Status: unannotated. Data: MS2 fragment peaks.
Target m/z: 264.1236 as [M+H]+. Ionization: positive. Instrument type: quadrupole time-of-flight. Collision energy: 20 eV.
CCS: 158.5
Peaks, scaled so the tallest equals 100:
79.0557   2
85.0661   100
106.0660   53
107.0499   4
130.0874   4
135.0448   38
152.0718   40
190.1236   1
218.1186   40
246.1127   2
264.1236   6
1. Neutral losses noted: CH2O2 (formic acid (or H2O + CO)) to 218.1186
2. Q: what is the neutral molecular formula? C14H17NO4
3. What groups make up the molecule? carboxylic acid, amide, benzene ring
4. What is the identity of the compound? 2-[(5-methyloxolan-2-yl)formamido]-2-phenylacetic acid
5. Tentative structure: CC1CCC(C(=O)NC(C(=O)O)c2ccccc2)O1
